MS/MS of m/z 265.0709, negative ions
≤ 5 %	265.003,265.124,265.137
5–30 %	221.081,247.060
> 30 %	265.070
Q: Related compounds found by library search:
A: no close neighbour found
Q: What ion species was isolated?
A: [M-H]-
Q: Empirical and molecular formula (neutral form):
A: C13H14O6
Q: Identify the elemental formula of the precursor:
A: C13H13O6-
Q: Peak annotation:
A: 247.060 C13H11O5-; 221.081 C12H13O4-
Q: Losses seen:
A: H2O (water) to 247.060, CO2 (carbon dioxide) to 221.081
Q: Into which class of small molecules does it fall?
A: Benzenoids > Benzene and substituted derivatives > Benzoic acids and derivatives
Q: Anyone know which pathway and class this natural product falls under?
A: Shikimates and Phenylpropanoids > Coumarins
Q: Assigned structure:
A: Cc1c(O)c(C(=O)O)c(O)c2c1C(C)C(C)OC2=O
Q: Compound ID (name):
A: Dihydrocitrinone
Q: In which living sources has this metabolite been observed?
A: Penicillium citrinum
Q: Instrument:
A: Orbitrap ID-X
Q: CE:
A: 20% (normalized)
